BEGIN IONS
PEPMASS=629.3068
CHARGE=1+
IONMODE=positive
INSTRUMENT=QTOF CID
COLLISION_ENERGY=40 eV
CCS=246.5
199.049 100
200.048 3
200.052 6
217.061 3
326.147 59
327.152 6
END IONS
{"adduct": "[2M+Na]+", "neutral_mass": "303.1583", "formula": "C16H21N3O3", "smiles": "Cn1nc(C(=O)N(CC(=O)O)CC(C)(C)C)c2ccccc21"}
